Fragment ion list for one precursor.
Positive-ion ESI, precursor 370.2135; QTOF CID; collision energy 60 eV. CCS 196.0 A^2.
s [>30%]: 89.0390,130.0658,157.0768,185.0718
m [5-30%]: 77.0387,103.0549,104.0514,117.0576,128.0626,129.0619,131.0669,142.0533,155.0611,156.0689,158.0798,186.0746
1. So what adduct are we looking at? [M+H]+
2. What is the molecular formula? C21H27N3O3
3. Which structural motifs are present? amide; benzene ring; morpholine; pyrazole
4. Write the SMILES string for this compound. Cc1cc(C(=O)N2CC(C)OC3(CCOC(C)C3)C2)ccc1-n1cccn1
5. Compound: 2,8-dimethyl-4-[3-methyl-4-(1H-pyrazol-1-yl)benzoyl]-1,9-dioxa-4-azaspiro[5.5]undecane
